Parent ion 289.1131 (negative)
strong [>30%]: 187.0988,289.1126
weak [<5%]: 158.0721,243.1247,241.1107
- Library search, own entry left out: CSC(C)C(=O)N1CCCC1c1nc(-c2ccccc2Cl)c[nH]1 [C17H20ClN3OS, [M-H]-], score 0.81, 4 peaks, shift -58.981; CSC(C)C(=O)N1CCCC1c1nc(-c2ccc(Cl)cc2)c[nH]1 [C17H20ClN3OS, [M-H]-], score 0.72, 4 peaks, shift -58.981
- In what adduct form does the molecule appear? [M-H]-
- Formulas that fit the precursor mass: C8H17F3N4O4 (+0.6 ppm), C14H18N4OS (+0.8 ppm), C10H21ClF2N2O3 (-1.7 ppm), C9H13F3N8 (-4.0 ppm); 28 CHNOPSFCl formulas within 10 ppm
- Molecular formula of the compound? C14H18N4OS
- Write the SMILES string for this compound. C(C)(SC)C(=O)NCCc1nc(-c2ccccc2)n[nH]1
- Instrument: Bruker timsTOF Pro 2
- Energy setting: 20 eV
- CCS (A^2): 181.0
